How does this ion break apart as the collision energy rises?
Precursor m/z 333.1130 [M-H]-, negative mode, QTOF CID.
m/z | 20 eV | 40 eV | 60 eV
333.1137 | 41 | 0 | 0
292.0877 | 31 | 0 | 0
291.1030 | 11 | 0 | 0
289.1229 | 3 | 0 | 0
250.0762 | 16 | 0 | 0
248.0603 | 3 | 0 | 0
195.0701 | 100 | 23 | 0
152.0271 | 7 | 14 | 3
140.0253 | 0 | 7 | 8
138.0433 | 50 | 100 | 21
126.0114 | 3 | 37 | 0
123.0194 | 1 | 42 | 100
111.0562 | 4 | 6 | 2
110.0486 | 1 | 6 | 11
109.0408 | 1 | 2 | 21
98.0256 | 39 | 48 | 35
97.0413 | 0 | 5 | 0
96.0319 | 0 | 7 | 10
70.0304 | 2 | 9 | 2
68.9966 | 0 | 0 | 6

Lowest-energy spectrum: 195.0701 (C10H12ClN2-) on top. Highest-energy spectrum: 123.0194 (C5H3N2O2-) on top.
{"fragments": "292.0877 C14H15ClN3O2-; 291.1030 C14H16ClN4O-; 195.0701 C10H12ClN2-; 152.0271 C8H7ClN-; 126.0114 C6H5ClN-; 123.0194 C5H3N2O2-; 109.0408 C5H5N2O-", "formula": "C16H19ClN4O2", "smiles": "Cc1noc(C)c1NC(=O)N1CCN(c2cccc(Cl)c2)CC1"}
